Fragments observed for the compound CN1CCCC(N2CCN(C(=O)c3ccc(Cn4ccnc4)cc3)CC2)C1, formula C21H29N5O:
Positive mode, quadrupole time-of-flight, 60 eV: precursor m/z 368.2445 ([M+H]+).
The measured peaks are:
++ (5-30%): [70.065	118.042	96.081	90.046]
+++ (>30%): [98.097]
CCS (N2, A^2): 192.9
